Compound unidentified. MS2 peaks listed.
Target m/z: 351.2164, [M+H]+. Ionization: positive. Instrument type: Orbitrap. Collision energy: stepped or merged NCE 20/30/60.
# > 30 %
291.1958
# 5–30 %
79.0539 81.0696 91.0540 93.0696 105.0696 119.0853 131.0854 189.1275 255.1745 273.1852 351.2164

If [M+H]+ is correct, the neutral compound is 351.2164 - 1.0073 = 350.2091 Da.
Searched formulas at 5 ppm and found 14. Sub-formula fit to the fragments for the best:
C20H30O5 -0.6 ppm, 97%
C14H31N4O4P +2.4 ppm, 74%
C13H30N6O3S -2.5 ppm, 74%
C13H27FN6O4 +3.8 ppm, 74%
Of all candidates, C20H30O5 explains the product ions best (-0.6 ppm, RDBE 6).
Peak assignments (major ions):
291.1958 C18H27O3+, loss of acetic acid (C2H4O2)
273.1852 C18H25O2+, loss of C2H6O3
105.0696 C8H9+, loss of C12H22O5
93.0696 C7H9+, loss of C13H22O5
91.0540 C7H7+, loss of C13H24O5
81.0696 C6H9+, loss of C14H22O5
79.0539 C6H7+, loss of C14H24O5
What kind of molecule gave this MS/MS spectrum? Lipids and lipid-like molecules > Fatty Acyls > Fatty acids and conjugates
Formula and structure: C20H30O5; CCC=CCC1=C(CCCCC(CCC(=O)O)OC(C)=O)CCC1=O
